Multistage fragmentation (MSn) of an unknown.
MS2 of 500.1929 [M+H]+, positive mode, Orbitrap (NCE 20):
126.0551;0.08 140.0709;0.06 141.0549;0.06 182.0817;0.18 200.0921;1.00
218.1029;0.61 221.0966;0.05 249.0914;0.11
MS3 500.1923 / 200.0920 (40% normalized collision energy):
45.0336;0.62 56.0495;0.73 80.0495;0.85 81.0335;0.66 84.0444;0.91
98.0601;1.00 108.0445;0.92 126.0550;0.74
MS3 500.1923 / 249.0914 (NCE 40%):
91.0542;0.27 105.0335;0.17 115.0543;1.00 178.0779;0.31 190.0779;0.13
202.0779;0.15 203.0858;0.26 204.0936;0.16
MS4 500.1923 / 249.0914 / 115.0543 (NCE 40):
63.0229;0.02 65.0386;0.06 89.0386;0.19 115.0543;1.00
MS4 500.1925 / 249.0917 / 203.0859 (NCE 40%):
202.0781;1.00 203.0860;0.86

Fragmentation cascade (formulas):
C26H30NO9+, minus C17H16O5 gives C9H14NO4+
C26H30NO9+, minus C9H17NO7 gives C17H13O2+, minus C8H6O2 gives C9H7+
C26H30NO9+, minus C9H17NO7 gives C17H13O2+, minus CH2O2 gives C16H11+
formula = C26H29NO9
class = Carbohydrates and carbohydrate conjugates
smiles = COCC1OC(OC2OC(=O)C(C(O)c3ccccc3)=C2c2ccccc2)C(NC(C)=O)C(O)C1O
